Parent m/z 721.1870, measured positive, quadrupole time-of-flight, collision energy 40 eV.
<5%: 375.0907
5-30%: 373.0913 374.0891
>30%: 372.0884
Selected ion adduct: [2M+Na]+. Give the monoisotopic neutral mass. 349.0984. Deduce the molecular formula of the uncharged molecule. C17H19NO5S. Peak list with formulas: 372.0884 C17H19NNaO5S+.
